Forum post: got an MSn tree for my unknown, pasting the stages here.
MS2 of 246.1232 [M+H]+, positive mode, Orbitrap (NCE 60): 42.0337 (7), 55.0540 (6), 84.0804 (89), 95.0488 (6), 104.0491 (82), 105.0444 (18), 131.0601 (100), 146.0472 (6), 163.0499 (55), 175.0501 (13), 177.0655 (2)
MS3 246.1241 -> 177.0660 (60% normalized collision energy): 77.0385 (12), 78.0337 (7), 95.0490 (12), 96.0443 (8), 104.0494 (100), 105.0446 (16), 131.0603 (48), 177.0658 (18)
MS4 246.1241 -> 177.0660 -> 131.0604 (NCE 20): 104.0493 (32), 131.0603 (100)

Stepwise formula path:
C13H16N3O2+ -(C4H7N)-> C9H9N2O2+ -(CH2O2)-> C8H7N2+
Formula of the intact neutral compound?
C13H15N3O2
Which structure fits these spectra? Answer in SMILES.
O=C(O)c1cccn2cc(CN3CCCC3)nc12
